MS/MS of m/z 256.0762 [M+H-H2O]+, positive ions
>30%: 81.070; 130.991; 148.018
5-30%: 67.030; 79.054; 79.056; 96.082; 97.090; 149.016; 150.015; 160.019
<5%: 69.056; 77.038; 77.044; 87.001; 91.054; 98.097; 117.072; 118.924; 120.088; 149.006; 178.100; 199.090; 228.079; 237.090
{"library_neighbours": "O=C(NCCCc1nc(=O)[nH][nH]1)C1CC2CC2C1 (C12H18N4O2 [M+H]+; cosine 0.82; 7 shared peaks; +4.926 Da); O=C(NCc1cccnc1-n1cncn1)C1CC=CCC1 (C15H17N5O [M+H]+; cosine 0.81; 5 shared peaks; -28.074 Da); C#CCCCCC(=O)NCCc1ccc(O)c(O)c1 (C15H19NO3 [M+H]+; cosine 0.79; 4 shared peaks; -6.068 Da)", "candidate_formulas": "C10H15N3O4S (+4.3 ppm), C10H15F4NOS (-5.7 ppm), C8H17FNO6P (+6.4 ppm), C11H8FN7O (+7.5 ppm), C11H16FN3S2 (+9.2 ppm); 32 CHNOPSFCl formulas within 10 ppm", "formula": "C10H15N3O4S", "precursor_ion": "C10H14N3O3S+", "smiles": "O=C(O)C1(CNS(=O)(=O)c2c[nH]cn2)CCCC1", "instrument": "Bruker timsTOF Pro 2", "collision_energy": "20/40/60 eV combined", "ccs": "160.4"}
